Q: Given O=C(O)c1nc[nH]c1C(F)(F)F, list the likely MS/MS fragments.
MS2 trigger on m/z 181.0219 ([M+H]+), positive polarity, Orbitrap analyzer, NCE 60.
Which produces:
181.022 16
135.016 38
115.994 100
115.010 26
108.005 4
106.010 5
90.015 5
68.013 2
